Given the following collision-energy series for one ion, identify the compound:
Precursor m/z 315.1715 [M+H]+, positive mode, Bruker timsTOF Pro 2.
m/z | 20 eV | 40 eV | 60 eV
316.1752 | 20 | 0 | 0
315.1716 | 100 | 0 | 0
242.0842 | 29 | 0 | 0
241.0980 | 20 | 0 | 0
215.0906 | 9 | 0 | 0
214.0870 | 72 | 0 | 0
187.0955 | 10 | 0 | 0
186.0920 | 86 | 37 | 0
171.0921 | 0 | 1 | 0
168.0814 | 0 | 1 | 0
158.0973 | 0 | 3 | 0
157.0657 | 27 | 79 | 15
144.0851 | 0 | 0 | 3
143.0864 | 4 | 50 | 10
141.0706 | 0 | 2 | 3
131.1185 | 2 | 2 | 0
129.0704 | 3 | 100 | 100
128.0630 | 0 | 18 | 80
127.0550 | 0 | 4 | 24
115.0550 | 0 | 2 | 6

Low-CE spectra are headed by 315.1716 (C18H23N2O3+); high-CE spectra are headed by 129.0704 (C10H9+).
fragments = 242.0842 C14H12NO3+, 241.0980 C14H13N2O2+, 214.0870 C13H12NO2+, 186.0920 C12H12NO+, 157.0657 C11H9O+, 143.0864 C11H11+, 129.0704 C10H9+, 128.0630 C10H8+
formula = C18H22N2O3
smiles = CC(C)CNC(=O)CN1C(=O)CC2(CCc3ccccc32)C1=O
name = 2-{2',5'-dioxo-2,3-dihydrospiro[indene-1,3'-pyrrolidin]-1'-yl}-N-(2-methylpropyl)acetamide
